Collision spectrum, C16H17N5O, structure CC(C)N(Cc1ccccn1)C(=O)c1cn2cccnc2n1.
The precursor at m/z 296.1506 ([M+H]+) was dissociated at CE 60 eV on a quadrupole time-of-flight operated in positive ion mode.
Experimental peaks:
Major [above 30% of base peak] at m/z 91.0292, 92.0498, 118.0405, 146.0357.
Moderate [5-30%] at m/z 65.0391, 66.0338, 79.0290, 120.0559.
Minor [below 5%] at m/z 64.0182.
